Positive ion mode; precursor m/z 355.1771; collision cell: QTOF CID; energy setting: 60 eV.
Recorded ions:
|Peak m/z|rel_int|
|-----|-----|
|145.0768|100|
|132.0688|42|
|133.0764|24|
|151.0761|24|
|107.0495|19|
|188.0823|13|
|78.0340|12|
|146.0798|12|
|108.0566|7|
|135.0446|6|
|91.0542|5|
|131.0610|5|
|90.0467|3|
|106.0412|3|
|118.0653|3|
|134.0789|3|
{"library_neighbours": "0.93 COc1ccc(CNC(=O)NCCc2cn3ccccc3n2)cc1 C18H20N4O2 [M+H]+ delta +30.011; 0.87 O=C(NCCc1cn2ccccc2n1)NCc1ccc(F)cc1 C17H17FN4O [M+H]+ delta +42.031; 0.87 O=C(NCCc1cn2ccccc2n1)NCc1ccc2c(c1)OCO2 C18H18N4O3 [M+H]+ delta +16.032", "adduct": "[M+H]+", "formula": "C19H22N4O3", "groups": "methoxy; urea; benzene ring; pyridine; imidazole", "smiles": "COc1ccc(CNC(=O)NCCc2cn3ccccc3n2)cc1OC"}
